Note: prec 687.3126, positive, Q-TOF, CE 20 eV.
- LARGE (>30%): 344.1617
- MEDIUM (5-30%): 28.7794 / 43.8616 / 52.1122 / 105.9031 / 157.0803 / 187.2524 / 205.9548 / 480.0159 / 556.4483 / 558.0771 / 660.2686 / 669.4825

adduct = [2M+H]+
formula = C18H21N3O4
